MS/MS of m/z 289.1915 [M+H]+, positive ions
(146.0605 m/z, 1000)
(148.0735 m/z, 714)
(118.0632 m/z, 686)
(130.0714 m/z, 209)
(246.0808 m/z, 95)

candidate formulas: C17H24N2O2 (+1.5 ppm), C7H22F2N8O2 (+2.9 ppm), C15H29O3P (-4.2 ppm), C10H21FN8O (+6.9 ppm); 9 CHNOPSFCl formulas within 10 ppm
formula: C17H24N2O2
precursor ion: C17H25N2O2+
rdbe: 7
smiles: CCCC1(CO)CCN(C(=O)c2cccnc2C2CC2)C1
instrument: Bruker timsTOF Pro 2
collision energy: 40 eV
